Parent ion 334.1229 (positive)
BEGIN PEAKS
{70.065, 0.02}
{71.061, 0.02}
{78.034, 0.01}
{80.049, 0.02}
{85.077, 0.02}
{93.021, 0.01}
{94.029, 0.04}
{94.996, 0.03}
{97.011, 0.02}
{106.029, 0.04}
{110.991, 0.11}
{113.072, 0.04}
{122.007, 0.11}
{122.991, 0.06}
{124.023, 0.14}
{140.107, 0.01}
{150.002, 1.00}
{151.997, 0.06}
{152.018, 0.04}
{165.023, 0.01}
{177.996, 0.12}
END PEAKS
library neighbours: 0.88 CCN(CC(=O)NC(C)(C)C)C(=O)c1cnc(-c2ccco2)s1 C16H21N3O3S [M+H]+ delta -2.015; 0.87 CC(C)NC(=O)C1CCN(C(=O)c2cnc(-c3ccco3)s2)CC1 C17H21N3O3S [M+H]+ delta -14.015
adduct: [M+H]+
formula: C16H19N3O3S
smiles: C1CN(C(=O)C(C)C)CCN1C(=O)c1cnc(-c2ccco2)s1
instrument: Bruker timsTOF Pro 2
collision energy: 60 eV
ccs: 177.1
